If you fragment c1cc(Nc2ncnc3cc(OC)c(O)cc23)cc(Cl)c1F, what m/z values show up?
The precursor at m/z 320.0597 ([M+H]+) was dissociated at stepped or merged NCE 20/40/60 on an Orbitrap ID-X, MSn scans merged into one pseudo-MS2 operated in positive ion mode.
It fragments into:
# M/Z | INTENSITY
186.0589 | 6
248.0388 | 17
269.0600 | 11
276.0340 | 30
277.0419 | 12
304.0292 | 57
305.0370 | 10
320.0599 | 100
